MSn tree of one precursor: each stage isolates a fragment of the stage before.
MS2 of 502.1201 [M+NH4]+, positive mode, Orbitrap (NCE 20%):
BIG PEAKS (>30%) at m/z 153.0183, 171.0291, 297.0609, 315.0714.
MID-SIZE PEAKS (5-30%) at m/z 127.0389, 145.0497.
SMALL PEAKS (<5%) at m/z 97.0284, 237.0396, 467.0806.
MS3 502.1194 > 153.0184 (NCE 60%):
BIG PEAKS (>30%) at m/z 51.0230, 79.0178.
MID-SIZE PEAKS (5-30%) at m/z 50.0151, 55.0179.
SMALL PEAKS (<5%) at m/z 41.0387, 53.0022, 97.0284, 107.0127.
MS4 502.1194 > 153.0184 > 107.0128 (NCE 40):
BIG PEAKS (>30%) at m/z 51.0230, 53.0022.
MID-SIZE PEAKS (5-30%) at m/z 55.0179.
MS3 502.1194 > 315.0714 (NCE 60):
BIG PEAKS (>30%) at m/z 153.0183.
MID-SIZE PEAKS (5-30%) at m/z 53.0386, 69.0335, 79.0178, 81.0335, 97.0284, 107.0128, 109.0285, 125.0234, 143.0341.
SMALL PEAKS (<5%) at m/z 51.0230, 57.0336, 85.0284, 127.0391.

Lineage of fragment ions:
C20H24NO14+ -(C13H19NO10)-> C7H5O4+ -(CH2O2)-> C6H3O2+
C20H24NO14+ -(C7H9NO5)-> C13H15O9+
What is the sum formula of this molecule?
C20H20O14
Any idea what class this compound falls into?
Phenylpropanoids and polyketides / Tannins
Putative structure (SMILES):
O=C(OCC1OC(OC(=O)c2cc(O)c(O)c(O)c2)C(O)C(O)C1O)c1cc(O)c(O)c(O)c1
